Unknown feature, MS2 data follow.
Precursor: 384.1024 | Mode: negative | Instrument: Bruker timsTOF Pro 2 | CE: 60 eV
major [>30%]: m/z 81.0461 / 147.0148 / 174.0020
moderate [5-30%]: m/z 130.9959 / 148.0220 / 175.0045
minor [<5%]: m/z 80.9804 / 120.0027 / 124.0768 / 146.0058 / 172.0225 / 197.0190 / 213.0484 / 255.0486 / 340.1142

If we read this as [M-H]-, the neutral should be 384.1024 + 1.0073 = 385.1097 Da.
Even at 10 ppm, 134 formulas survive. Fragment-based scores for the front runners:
C19H19N3O4S +0.1 ppm, 100%
C12H19N9O2S2 -1.7 ppm, 100%
C18H17FN5O2P -1.9 ppm, 100%
C14H20ClN7O2S +2.3 ppm, 100%
C12H19N9O2S2 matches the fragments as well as C19H19N3O4S; still, the formula is C19H19N3O4S (+0.1 ppm, RDBE 12).
Fragment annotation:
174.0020 C9H4NOS-, loss of C10H14N2O3
148.0220 C8H6NS-, loss of C11H12N2O4
147.0148 C8H5NS-, loss of C11H13N2O4
130.9959 C8H3S-, loss of C11H15N3O4
81.0461 C4H5N2-, loss of C15H13NO4S
Everything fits Cc1cc(C(=O)Nc2ccc3sc(C(=O)O)cc3c2)n(C2CCOCC2)n1, a C19H19N3O4S molecule.
